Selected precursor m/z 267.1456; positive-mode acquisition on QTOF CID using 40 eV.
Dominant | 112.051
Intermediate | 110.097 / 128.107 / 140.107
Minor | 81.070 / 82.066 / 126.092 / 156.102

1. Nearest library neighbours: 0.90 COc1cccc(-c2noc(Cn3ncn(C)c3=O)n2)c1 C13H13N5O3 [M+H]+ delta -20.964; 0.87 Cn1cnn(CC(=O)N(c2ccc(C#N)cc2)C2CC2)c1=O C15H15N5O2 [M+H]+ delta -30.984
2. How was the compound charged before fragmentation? [M+H]+
3. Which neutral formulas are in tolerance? C12H18N4O3 (+1.6 ppm), C12H26O2S2 (+3.4 ppm), C11H22O7 (+6.7 ppm), C10H15FN8 (-7.7 ppm), C12H21ClF2N2 (+8.2 ppm); 11 CHNOPSFCl formulas within 10 ppm
4. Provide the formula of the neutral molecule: C12H18N4O3
5. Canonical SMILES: Cn1cnn(CC(=O)N2CCCC3COCC32)c1=O
